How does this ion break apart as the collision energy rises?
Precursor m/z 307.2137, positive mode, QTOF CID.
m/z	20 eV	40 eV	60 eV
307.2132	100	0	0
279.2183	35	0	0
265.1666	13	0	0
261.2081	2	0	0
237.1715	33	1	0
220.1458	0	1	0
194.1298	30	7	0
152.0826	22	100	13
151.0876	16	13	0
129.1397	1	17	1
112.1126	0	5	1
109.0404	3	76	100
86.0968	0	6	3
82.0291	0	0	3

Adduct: [M+NH4]+
Fragments: 109.0404 C5H5N2O+
Formula: C16H23N3O2
Name: N-methyl-2-(morpholin-4-yl)-N-(pyrrolidin-3-yl)benzamide
Smiles: CN(C(=O)c1ccccc1N1CCOCC1)C1CCNC1
